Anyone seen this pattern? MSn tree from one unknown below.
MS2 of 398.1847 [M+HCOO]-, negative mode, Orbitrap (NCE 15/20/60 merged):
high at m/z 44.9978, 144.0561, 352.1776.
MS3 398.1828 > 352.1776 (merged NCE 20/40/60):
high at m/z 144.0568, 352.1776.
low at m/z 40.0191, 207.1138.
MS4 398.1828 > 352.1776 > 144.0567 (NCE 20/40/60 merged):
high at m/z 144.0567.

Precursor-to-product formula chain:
C20H24N5O4- -(CH2O2)-> C19H22N5O2- -(C11H16N2O2)-> C8H6N3-
{"formula": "C19H23N5O2", "smiles": "O=C(NC1CCN(C2CCCCC2)C1=O)c1ccnc(-c2ncc[nH]2)c1"}
